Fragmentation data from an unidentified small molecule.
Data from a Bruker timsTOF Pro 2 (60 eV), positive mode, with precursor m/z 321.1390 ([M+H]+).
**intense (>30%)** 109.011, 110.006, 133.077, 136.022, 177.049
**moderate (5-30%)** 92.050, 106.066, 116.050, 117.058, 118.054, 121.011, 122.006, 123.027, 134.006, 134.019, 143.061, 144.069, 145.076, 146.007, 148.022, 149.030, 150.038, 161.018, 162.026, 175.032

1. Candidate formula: C15H20N4O2S
2. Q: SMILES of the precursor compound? CN(CCN1CCOC1=O)Cc1cn(C)nc1-c1cccs1
